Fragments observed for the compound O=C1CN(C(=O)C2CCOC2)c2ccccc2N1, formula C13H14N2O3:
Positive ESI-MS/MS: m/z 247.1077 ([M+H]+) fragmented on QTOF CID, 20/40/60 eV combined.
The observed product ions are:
92.050=0.05,94.065=0.07,99.044=0.17,119.061=0.15,121.077=0.21,
131.062=0.10,132.068=0.09,133.076=0.06,147.056=0.08,149.072=1.00,
173.073=0.09,201.067=0.14,201.103=0.10,219.114=0.07,229.098=0.21,
247.108=0.07
